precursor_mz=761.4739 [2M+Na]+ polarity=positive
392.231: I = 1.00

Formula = C22H31N3O2
Fragments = 392.231 C22H31N3NaO2+
Instrument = Bruker timsTOF Pro 2
Collision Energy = 60 eV
Ccs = 290.9
